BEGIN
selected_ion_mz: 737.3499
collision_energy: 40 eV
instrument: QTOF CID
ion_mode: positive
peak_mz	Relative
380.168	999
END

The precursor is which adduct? [2M+Na]+
Molecular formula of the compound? C18H23N5O3
